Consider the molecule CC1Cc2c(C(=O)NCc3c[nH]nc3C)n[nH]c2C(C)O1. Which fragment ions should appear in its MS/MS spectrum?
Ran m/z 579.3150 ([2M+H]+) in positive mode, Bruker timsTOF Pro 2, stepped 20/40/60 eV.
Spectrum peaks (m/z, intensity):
-----
95.061;87 = C5H7N2+
196.109;20 = C9H14N3O2+
208.108;40 = C10H14N3O2+
290.160;100 = C14H20N5O2+
-----
Collision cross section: 247.5
